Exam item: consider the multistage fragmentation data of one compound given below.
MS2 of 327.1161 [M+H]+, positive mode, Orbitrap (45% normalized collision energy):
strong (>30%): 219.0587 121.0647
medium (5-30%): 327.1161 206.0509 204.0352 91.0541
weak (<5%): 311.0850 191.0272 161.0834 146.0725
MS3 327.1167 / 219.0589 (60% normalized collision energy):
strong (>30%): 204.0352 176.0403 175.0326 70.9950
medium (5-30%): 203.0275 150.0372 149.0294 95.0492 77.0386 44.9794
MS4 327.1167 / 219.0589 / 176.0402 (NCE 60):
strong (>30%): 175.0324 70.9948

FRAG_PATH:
C18H19N2O2S+, minus C7H8O gives C11H11N2OS+, minus C2H3O gives C9H8N2S+
FORMULA: C18H18N2O2S
SMILES: COc1ccc(Nc2nc(Cc3cccc(OC)c3)cs2)cc1
